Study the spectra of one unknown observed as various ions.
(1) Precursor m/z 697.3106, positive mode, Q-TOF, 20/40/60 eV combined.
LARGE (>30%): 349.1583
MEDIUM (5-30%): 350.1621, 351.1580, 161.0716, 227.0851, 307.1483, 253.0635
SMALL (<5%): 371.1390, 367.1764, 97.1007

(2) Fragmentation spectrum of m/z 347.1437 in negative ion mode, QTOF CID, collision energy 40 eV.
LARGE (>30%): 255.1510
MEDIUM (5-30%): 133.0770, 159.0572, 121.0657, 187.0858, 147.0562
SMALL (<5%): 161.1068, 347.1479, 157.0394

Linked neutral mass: 348.1517 from 697.3106 as [2M+H]+; 348.1510 from 347.1437 as [M-H]-
Formula: C18H24N2O3S
Fragments: from the [2M+H]+ precursor, 349.1583 C18H25N2O3S+; 253.0635 C11H13N2O3S+; 227.0851 C10H15N2O2S+; 161.0716 C9H9N2O+
Smiles: Cc1ccc(NC(=O)CC2=CCCCC2)cc1N1CCCS1(=O)=O
